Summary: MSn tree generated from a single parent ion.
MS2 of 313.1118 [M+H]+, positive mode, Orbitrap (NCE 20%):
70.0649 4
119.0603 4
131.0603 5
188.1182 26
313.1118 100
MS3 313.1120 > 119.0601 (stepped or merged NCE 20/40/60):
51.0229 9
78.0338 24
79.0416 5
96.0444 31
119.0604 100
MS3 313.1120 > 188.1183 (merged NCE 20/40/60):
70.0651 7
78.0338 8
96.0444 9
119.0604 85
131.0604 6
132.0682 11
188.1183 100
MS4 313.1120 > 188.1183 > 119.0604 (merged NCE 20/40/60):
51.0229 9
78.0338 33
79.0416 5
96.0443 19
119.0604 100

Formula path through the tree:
C16H17N4OS+ -(C9H10N2OS)-> C7H7N2+
C16H17N4OS+ -(C5H3NOS)-> C11H14N3+ -(C4H7N)-> C7H7N2+
Which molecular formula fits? C16H16N4OS. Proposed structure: N(C(=O)N(Cc1cnc2ccccn12)C1CC1)c1cccs1.
